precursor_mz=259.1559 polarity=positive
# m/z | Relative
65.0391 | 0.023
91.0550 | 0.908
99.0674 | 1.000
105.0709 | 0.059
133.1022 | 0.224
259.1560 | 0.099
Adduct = [M+H]+
Candidate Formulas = C6H20ClFN8 (+1.1 ppm), C14H18N4O (+2.2 ppm), C8H20F2N4O3 (-6.7 ppm), C13H22O5 (+7.4 ppm), C7H15FN10 (+8.2 ppm); 10 CHNOPSFCl formulas within 10 ppm
Formula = C14H18N4O
Rdbe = 8
Groups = amide; benzene ring
Smiles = CC(C)C(C(=O)Nc1nncn1C)c1ccccc1
Instrument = Bruker timsTOF Pro 2
Collision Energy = stepped 20/40/60 eV
Ccs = 160.3
